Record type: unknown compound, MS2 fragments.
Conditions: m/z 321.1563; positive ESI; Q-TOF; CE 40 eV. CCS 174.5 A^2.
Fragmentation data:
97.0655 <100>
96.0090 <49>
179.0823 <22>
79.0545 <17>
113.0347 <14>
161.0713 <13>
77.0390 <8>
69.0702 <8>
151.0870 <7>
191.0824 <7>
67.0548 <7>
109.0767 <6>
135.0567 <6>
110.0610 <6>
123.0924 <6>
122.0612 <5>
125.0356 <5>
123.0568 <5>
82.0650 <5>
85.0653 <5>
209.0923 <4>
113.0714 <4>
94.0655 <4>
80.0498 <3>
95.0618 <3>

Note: [M+H]+ assumed; M = 321.1563 - 1.0073 = 320.1490 Da.
10 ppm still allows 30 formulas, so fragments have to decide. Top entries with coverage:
C15H20N4O4 +1.8 ppm, 100%
C9H21N8O3P +5.0 ppm, 100%
C14H23F2N2O2P +7.8 ppm, 94%
C13H19F3N4O2 +9.4 ppm, 94%
C10H18F2N8O2 -9.5 ppm, 96%
Candidate C15H20N4O4 preferred (+1.8 ppm, RDBE 8); candidates such as C9H21N8O3P achieve the same coverage only with more heteroatom kinds.
Given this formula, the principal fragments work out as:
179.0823 C9H11N2O2+, loss of C6H10N2O2
113.0347 C4H5N2O2+, loss of C11H16N2O2
97.0655 C6H9O+, loss of C9H12N4O3
96.0090 C4H2NO2+, loss of C11H19N3O2
79.0545 C6H7+, loss of C9H14N4O4
Fragment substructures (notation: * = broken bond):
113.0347 *NC(=O)c1ccon1
97.0655 *C(*)C1CCOCC1
96.0090 *C(=O)c1ccon1
The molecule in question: N-[(oxan-4-yl)[3-(propan-2-yl)-1,2,4-oxadiazol-5-yl]methyl]-1,2-oxazole-3-carboxamide (C15H20N4O4), SMILES CC(C)c1noc(C(NC(=O)c2ccon2)C2CCOCC2)n1.
